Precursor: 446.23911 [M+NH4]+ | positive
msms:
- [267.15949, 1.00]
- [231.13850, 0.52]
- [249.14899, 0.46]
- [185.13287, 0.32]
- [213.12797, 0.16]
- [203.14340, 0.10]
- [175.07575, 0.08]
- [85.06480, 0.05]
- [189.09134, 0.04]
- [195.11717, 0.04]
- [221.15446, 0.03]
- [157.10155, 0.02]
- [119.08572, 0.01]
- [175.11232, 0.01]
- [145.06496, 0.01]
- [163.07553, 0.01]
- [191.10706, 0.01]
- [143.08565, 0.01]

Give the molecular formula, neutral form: C21H32O9. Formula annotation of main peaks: 267.15949 C15H23O4+; 249.14899 C15H21O3+; 231.13850 C15H19O2+; 213.12797 C15H17O+; 203.14340 C14H19O+; 185.13287 C14H17+; 175.07575 C11H11O2+; 85.06480 C5H9O+. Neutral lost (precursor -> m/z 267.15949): C6H13NO5. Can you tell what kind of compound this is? Terpene lactones. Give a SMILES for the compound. C=C1C(=O)OC2CC(C)=C(C(C)CCCOC3OC(CO)C(O)C(O)C3O)C(O)C12. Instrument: Orbitrap ID-X. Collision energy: 20% (normalized).
